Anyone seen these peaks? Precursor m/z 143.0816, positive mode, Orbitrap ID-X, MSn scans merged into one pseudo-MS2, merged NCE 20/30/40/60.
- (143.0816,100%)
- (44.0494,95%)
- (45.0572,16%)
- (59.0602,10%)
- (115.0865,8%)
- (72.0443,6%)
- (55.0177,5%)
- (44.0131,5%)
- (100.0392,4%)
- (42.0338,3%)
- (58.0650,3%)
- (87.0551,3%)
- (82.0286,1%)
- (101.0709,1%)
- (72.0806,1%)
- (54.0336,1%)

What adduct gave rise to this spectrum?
[M+H-H2O]+
What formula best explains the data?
C6H12N2O3
Major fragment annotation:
115.0865 C5H11N2O+, 72.0443 C3H6NO+, 59.0602 C2H7N2+, 45.0572 C2H7N+, 44.0494 C2H6N+
Detected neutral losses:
CO (carbon monoxide) to 115.0865
Molecule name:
Daminozide
Structure, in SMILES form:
CN(C)NC(=O)CCC(=O)O
